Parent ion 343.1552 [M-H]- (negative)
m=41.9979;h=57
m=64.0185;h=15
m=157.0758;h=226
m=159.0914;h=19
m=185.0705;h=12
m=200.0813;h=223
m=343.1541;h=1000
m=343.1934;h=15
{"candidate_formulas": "C13H24N6O3S (-1.7 ppm), C21H28S2 (-2.2 ppm), C14H25N4O4P (+3.3 ppm), C21H20N4O (-3.6 ppm), C13H22ClFN8 (-4.4 ppm); 25 CHNOPSFCl formulas within 5 ppm", "formula": "C21H20N4O", "fragments": "200.0813 C11H10N3O-; 157.0758 C10H9N2-; 41.9979 CNO-", "groups": "amide; benzene ring; indole; pyrazole", "smiles": "Cc1cnn(-c2ccccc2)c1C(=O)NCCc1c[nH]c2ccccc12", "instrument": "Orbitrap ID-X", "collision_energy": "20% (normalized)"}
